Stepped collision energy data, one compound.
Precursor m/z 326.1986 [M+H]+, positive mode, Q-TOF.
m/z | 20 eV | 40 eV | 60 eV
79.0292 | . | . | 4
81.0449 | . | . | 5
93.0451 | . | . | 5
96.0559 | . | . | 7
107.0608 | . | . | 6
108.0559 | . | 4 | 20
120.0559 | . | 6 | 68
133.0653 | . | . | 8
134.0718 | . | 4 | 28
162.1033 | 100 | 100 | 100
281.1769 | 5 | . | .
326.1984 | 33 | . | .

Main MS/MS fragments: 162.1033 C9H12N3+; 134.0718 C7H8N3+; 120.0559 C6H6N3+; 108.0559 C5H6N3+. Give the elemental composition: C18H23N5O. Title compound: 2-[methyl({[1-(pyridazin-3-yl)pyrrolidin-2-yl]methyl})amino]-2-phenylacetamide. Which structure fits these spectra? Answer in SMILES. CN(CC1CCCN1c1cccnn1)C(C(N)=O)c1ccccc1.
